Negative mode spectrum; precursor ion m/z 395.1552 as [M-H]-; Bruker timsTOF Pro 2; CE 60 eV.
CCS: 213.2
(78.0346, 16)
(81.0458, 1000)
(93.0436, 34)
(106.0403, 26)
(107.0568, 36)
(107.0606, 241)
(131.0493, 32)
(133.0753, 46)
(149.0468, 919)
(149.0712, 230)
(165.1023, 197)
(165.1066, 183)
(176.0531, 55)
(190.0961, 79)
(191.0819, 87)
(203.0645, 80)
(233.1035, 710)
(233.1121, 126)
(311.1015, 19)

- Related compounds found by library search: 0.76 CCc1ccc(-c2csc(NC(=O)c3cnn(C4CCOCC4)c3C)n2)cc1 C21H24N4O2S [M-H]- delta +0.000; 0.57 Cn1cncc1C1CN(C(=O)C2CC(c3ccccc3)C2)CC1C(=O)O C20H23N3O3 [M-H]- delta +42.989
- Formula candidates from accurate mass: C21H24N4O2S (+1.2 ppm), C18H26Cl2N6 (+7.3 ppm), C25H26ClFO (-7.9 ppm), C9H21F5N10S (+8.4 ppm), C11H27F2N4O7P (+9.9 ppm); 118 CHNOPSFCl formulas within 10 ppm
- Formula: C21H24N4O2S
- PRECURSOR_FORMULA: C21H23N4O2S-
- What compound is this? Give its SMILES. Cc1ccc(-c2nc(NC(=O)c3cnn(C4CCOCC4)c3C)sc2C)cc1
